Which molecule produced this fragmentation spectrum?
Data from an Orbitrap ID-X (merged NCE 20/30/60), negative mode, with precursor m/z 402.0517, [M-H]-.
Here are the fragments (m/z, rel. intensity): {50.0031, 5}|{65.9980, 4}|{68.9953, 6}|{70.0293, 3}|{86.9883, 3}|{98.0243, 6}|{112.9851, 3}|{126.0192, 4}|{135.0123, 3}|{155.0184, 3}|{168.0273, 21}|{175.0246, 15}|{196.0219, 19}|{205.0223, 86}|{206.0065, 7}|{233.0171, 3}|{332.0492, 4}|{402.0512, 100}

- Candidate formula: C13H11F6N3O5
- Present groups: amide, alcohol, nitro, benzene ring, trifluoromethyl
- Name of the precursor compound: Topilutamide
- SMILES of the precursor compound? CC(O)(CNC(=O)C(F)(F)F)C(=O)Nc1ccc([N+](=O)[O-])c(C(F)(F)F)c1
